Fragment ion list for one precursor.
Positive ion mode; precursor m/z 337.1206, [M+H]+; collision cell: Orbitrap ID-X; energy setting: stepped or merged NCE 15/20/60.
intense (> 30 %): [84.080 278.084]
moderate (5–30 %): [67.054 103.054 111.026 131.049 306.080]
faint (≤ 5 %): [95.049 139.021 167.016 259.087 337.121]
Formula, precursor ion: C16H21N2O4S+. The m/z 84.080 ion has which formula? C5H10N+. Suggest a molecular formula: C16H20N2O4S. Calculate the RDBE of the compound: 8. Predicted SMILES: CNC(=O)C1(NC(=O)C2Cc3ccccc3S2(=O)=O)CCCC1.
